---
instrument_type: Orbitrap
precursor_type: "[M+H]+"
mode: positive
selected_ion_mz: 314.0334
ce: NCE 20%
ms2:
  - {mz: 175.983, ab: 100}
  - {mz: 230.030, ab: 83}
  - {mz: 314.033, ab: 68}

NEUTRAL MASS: 313.0265
FORMULA: C13H15NO2S3
FRAGMENTS: 230.030 C9H12NO2S2+, 175.983 C5H6NO2S2+
SMILES: O=S(=O)(c1cccs1)N1CCC(c2cccs2)CC1
